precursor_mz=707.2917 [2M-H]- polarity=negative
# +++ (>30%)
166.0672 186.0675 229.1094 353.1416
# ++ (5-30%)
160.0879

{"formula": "C19H19FN4O2", "fragments": "353.1416 C19H18FN4O2-; 229.1094 C12H13N4O-; 186.0675 C10H8N3O-; 166.0672 C9H9FNO-; 160.0879 C9H10N3-", "smiles": "Cc1cccc2[nH]c(CNC(=O)N3CCOc4cc(F)ccc4C3)nc12", "instrument": "Bruker timsTOF Pro 2", "collision_energy": "40 eV", "ccs": "255.8"}
